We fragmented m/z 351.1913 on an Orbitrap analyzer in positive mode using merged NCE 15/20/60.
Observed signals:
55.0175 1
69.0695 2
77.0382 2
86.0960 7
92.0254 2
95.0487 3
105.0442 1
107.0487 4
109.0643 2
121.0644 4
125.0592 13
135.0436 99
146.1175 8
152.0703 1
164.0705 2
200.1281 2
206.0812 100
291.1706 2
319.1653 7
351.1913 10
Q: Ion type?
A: [M+H]+
Q: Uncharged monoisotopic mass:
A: 350.1842
Q: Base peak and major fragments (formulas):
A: 206.0812 C11H12NO3+, 135.0436 C8H7O2+, 125.0592 C7H9O2+
Q: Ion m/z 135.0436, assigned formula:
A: C8H7O2+
Q: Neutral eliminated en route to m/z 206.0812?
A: C7H15NO2
Q: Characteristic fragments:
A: 135.0436 = methylenedioxybenzyl or methoxybenzoyl, 86.0960 = leucine/isoleucine immonium
Q: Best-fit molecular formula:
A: C18H26N2O5
Q: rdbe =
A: 7
Q: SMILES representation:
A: COC(=O)C(CC(C)C)NC(=O)CCNC(=O)c1cccc(OC)c1
